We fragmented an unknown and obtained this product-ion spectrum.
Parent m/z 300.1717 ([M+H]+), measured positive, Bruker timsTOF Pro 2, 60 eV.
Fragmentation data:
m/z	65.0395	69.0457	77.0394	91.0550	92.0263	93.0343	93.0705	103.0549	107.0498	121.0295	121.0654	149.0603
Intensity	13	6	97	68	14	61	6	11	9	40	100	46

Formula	C17H21N3O2
Smiles	CCOc1cccc(C(=O)N2CCC(n3ccnc3)CC2)c1
Name	1-(3-ethoxybenzoyl)-4-(1H-imidazol-1-yl)piperidine
